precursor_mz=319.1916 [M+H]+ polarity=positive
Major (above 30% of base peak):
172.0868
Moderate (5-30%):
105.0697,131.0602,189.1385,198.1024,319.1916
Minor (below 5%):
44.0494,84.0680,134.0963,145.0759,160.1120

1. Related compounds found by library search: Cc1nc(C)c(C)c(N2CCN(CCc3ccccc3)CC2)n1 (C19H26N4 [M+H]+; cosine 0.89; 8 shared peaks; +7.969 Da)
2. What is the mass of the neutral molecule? 318.1844
3. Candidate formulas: C12H23F5N4 (+0.1 ppm), C16H27FO5 (+0.2 ppm), C20H22N4 (-0.4 ppm), C17H23FN4O (-4.0 ppm); 10 CHNOPSFCl formulas within 5 ppm
4. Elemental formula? C20H22N4
5. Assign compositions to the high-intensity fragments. 198.1024 C12H12N3+; 189.1385 C12H17N2+; 172.0868 C10H10N3+; 131.0602 C8H7N2+; 105.0697 C8H9+
6. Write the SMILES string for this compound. c1ccc(CCN2CCN(c3ncnc4ccccc34)CC2)cc1
7. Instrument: Orbitrap ID-X
8. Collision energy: NCE 45
